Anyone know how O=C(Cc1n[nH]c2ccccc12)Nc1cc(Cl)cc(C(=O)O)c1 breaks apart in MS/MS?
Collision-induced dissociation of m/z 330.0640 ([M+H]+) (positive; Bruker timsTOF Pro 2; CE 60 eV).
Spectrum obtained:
(77.039 : 35) C6H5+, (99.000 : 2), (103.055 : 7), (104.050 : 37), (126.010 : 4) C6H5ClN+, (131.061 : 100) C8H7N2+
CCS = 184.2
